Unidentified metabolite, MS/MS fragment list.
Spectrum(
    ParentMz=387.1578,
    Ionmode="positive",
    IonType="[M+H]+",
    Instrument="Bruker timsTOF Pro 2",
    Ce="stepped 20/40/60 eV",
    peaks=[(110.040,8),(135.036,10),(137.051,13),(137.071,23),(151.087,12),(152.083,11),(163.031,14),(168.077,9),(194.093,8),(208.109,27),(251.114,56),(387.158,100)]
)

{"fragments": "251.114 C11H15N4O3+, 163.031 C8H4FN2O+, 137.051 C7H6FN2+", "formula": "C18H19FN6O3", "groups": "amide; aniline nitrogen; pyridine; pyrrolidine; imidazole; pyrimidine; aryl fluoride", "smiles": "Cn1c(N2CCC(NC(=O)c3ncc4c(F)cccn34)C2)cc(=O)n(C)c1=O"}
